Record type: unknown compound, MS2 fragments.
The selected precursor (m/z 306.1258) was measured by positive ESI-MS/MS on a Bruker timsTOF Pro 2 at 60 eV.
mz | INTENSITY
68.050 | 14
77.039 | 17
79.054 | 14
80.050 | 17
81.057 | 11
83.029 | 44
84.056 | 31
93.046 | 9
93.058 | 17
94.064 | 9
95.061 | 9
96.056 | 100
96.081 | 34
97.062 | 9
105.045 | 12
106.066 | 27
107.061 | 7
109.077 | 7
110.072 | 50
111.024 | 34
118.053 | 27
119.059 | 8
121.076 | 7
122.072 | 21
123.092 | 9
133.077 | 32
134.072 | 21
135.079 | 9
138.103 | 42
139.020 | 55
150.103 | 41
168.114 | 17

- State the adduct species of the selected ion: [M+H]+
- m/z 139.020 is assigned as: C7H4FO2+
- Formula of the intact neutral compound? C15H16FN3O3
- RDB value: 9
- SMILES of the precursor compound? O=C(Nc1cc(C2CCOCC2)[nH]n1)c1cc(F)ccc1O
